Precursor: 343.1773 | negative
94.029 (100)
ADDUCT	[M-H]-
FORMULA	C18H24N4O3
PRECURSOR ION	C18H23N4O3-
FRAGMENTS	94.029 C5H4NO-
SMILES	C1(OC)CC(COc2cccnc2)N(C(=O)c2cc(C(C)C)[nH]n2)C1
INSTRUMENT	Bruker timsTOF Pro 2
COLLISION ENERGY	60 eV
CCS	198.7
